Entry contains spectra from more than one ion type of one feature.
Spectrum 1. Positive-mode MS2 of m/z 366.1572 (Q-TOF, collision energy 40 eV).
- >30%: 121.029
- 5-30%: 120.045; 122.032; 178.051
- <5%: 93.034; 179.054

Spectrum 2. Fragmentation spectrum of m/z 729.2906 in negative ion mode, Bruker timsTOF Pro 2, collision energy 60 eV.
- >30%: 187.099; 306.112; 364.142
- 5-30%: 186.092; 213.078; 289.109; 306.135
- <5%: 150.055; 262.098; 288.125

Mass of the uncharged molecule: 365.1499 from 366.1572 as [M+H]+, 365.1489 from 729.2906 as [2M-H]-.
formula	C19H19N5O3
fragments	from the [M+H]+ precursor, 178.051 C9H8NO3+; 121.029 C7H5O2+; 120.045 C7H6NO+
smiles	c1(OCC(N)=O)ccc(C(=O)Nc2ccccc2-c2nc(CC)n[nH]2)cc1
